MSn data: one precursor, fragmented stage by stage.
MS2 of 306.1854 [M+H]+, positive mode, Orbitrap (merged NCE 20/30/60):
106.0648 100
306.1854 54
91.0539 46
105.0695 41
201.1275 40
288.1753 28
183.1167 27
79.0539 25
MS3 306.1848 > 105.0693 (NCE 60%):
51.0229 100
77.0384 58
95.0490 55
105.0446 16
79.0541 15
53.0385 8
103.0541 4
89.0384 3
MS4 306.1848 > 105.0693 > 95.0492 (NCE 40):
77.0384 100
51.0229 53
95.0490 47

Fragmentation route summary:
C21H24NO+ -(C13H15NO)-> C8H9+
formula: C21H23NO
smiles: CC12CCCC(=O)C1C(c1ccccc1)NC2c1ccccc1
